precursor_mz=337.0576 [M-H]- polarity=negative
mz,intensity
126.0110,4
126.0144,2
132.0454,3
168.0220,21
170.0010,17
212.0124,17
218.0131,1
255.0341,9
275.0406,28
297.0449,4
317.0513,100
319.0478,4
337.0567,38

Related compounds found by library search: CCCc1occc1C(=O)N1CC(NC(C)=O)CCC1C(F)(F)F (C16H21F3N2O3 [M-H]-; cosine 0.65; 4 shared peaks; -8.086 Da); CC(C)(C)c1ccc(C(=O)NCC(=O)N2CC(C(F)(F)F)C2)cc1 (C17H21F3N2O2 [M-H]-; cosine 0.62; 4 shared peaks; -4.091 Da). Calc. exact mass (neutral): 338.0645. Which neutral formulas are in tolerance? C14H18ClF2O3P (-0.4 ppm), C13H14ClF3N2O3 (+1.1 ppm), C11H18F4O3S2 (+4.5 ppm), C15H13F2N2O3P (+5.0 ppm), C12H6N10O3 (+7.2 ppm); 107 CHNOPSFCl formulas within 10 ppm. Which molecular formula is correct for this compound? C13H14ClF3N2O3. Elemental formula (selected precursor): C13H13ClF3N2O3-. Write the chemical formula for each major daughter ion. 317.0513 C13H12ClF2N2O3-; 297.0449 C13H11ClFN2O3-; 275.0406 C11H10ClF2N2O2-; 255.0341 C11H9ClFN2O2-; 168.0220 C8H7ClNO-; 126.0110 C6H5ClN-. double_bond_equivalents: 6. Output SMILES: FC(F)(F)CN(CCO)C(=O)c1cc(NC(C)=O)ccc1Cl. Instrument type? Bruker timsTOF Pro 2. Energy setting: 20/40/60 eV combined. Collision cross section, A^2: 163.8.
